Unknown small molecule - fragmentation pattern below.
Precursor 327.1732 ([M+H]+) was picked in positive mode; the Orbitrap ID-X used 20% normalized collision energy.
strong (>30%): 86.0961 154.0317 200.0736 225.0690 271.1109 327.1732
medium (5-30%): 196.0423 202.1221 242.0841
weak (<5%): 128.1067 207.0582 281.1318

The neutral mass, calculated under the [M+H]+ assumption, is 327.1732 - 1.0073 = 326.1659 Da.
19 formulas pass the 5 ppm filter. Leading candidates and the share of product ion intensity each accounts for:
C17H19FN6 +1.2 ppm, 47%
C16H26N2O3S -1.5 ppm, 100%
C14H20F2N6O -2.3 ppm, 80%
C9H26N8OS2 -3.6 ppm, 56%
The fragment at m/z 154.0317 argues against C14H20F2N6O, since only C16H26N2O3S gives a fit, namely C7H8NOS+.
C16H26N2O3S explains the most fragment signal, so it is taken as the formula (-1.5 ppm, 5 rings plus double bonds).
My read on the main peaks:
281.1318 C14H21N2O2S+, loss of ethanol (C2H6O)
271.1109 C12H19N2O3S+, loss of butene (C4H8)
242.0841 C11H16NO3S+, loss of C5H11N
225.0690 C10H13N2O2S+, loss of C6H14O
207.0582 C10H11N2OS+, loss of C6H16O2
200.0736 C9H14NO2S+, loss of C7H13NO
196.0423 C9H10NO2S+, loss of C7H17NO
154.0317 C7H8NOS+, loss of C9H19NO2
86.0961 C5H12N+, loss of C11H15NO3S
Taken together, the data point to CCOC(=O)c1cc(CC)sc1NC(=O)CCNC(C)(C)C (C16H26N2O3S).
